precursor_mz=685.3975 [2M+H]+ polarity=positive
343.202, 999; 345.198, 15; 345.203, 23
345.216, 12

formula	C20H26N2O3
fragments	343.202 C20H27N2O3+
instrument	Bruker timsTOF Pro 2
collision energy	20 eV
ccs	251.8
